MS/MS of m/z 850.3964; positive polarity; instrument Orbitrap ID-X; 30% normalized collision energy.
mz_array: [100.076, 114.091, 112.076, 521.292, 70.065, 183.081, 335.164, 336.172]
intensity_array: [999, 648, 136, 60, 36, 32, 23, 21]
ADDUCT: [M+H]+
NEUTRAL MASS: 849.3884
FORMULA: C46H55N7O7S
PRECURSOR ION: C46H56N7O7S+
SMILES: Cc1nn(C)c(COc2ccc(N3CCN(S(=O)(=O)N(C)C)CC3)cc2)c1-c1cccc2c(CCCOc3cccc4ccccc34)c(C(=O)O)n(CCN3CCOCC3)c12
